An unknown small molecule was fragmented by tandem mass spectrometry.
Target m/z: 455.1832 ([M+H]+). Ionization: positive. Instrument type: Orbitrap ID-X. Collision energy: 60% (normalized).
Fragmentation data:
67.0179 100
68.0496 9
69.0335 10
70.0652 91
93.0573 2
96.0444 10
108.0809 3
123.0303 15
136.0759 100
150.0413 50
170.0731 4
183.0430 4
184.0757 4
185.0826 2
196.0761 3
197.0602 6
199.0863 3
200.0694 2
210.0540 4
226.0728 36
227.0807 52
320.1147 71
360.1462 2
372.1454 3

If [M+H]+ is correct, the neutral compound is 455.1832 - 1.0073 = 454.1759 Da.
Got 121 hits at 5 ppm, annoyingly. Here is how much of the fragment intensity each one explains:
C22H31FN2O3S2 -0.2 ppm, 100%
C22H23FN6O4 -1.2 ppm, 100%
C25H22N6O3 +1.3 ppm, 100%
Rather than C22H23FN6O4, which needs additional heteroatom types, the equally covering C25H22N6O3 is selected (+1.3 ppm, RDBE 18).
Annotated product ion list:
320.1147 C17H14N5O2+, loss of C8H9NO
226.0728 C11H8N5O+, loss of C14H15NO2
150.0413 C5H4N5O+, loss of C20H19NO2
136.0759 C8H10NO+, loss of C17H13N5O2
70.0652 C4H8N+, loss of C21H15N5O3; pyrrolinium (proline/pyrrolidine immonium)
69.0335 C4H5O+, loss of C21H18N6O2
67.0179 C4H3O+, loss of C21H20N6O2
Fragmentation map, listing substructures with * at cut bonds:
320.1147 *n1c(=O)n(-c2ccc(Oc3ccccc3)cc2)c2c(N)ncnc21
226.0728 *c1ccc(-n2c(=O)n(*)c3ncnc(N)c32)cc1
150.0413 *n1c(=O)n(*)c2c(N)ncnc21
136.0759 *C1CCN(C(=O)C#CC)C1
Compound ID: Tirabrutinib; molecular formula C25H22N6O3; SMILES C1CC(n2c(=O)n(-c3ccc(Oc4ccccc4)cc3)c3c(N)ncnc32)CN1C(=O)C#CC
